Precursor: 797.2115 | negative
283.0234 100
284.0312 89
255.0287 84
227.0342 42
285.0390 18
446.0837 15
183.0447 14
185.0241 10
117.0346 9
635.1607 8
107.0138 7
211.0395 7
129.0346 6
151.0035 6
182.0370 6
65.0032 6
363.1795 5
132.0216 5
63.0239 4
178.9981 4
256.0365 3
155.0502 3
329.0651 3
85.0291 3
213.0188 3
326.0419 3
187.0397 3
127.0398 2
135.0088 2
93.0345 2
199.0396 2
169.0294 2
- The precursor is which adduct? [M-H]-
- What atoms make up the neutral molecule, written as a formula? C35H42O21
- State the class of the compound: Flavonoids / Flavonoid glycosides
- Present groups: ester, phenol, alcohol, glycoside, benzene ring
- Candidate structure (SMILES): CC(=O)OCC1OC(Oc2c(-c3ccc(O)cc3)oc3cc(OC4OC(CO)C(O)C(O)C4O)cc(O)c3c2=O)C(OC2OC(C)C(O)C(O)C2O)C(O)C1O
- Which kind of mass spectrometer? Orbitrap ID-X, MSn scans merged into one pseudo-MS2
- Collision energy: NCE 20/30/40/60 merged
